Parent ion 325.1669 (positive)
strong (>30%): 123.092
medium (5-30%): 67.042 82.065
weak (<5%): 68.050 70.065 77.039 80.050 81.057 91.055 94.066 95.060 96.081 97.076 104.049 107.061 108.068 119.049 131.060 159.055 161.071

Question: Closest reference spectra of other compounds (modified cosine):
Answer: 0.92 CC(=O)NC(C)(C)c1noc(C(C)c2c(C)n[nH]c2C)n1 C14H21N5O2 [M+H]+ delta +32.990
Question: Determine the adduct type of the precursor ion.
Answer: [M+H]+
Question: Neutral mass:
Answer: 324.1586
Question: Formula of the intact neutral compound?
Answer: C18H20N4O2
Question: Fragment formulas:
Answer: 123.092 C7H11N2+; 108.068 C6H8N2+; 97.076 C5H9N2+; 95.060 C5H7N2+; 80.050 C5H6N+
Question: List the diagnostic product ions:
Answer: 91.055 = benzyl/tropylium
Question: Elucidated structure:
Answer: c12cc(-c3noc(CC(C)c4c(C)n[nH]c4C)n3)ccc1OCC2
Question: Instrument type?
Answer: Bruker timsTOF Pro 2
Question: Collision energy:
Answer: 60 eV
Question: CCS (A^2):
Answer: 184.0
